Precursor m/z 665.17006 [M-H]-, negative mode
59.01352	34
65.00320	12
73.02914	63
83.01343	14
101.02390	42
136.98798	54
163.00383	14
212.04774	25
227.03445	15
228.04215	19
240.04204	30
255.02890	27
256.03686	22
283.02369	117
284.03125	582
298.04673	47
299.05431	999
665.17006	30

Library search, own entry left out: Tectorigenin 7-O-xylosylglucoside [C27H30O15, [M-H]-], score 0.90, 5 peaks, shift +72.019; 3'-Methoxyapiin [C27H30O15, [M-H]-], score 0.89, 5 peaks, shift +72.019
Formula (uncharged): C30H34O17
Determine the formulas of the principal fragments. 299.05431 C16H11O6-, 284.03125 C15H8O6-, 283.02369 C15H7O6-
Which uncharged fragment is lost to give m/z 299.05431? C14H22O11
What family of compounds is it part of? Flavonoid glycosides
Substructure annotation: ester, phenol, alcohol, methoxy, glycoside, benzene ring
Canonical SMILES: COc1ccc(-c2cc(=O)c3c(O)cc(OC4OC(CO)C(O)C(O)C4OC4OC(COC(C)=O)C(O)C(O)C4O)c(O)c3o2)cc1
Common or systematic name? 7-[2-O-(6-O-Acetyl-beta-D-allopyranosyl)-beta-D-glucopyranosyloxy]-5,8-dihydroxy-4'-methoxyflavone
Which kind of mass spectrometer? Orbitrap ID-X
CE: NCE 20/30/60 merged
